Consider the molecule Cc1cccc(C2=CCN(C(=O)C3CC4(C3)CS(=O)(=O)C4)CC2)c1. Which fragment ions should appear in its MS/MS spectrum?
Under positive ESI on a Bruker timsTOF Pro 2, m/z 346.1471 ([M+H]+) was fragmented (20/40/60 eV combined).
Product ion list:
77.040;7 [C6H5+], 79.055;21 [C6H7+], 81.071;26 [C6H9+], 105.071;6, 108.082;8 [C7H10N+], 109.089;10 [C7H11N+], 128.062;5 [C10H8+], 129.070;12 [C10H9+], 141.070;17 [C11H9+], 142.078;51 [C11H10+], 145.102;16 [C11H13+], 157.102;63 [C12H13+], 170.098;10 [C12H12N+], 172.112;5 [C12H14N+], 174.128;18 [C12H16N+], 202.054;20 [C8H12NO3S+], 346.148;100 [C19H24NO3S+]
CCS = 196.0
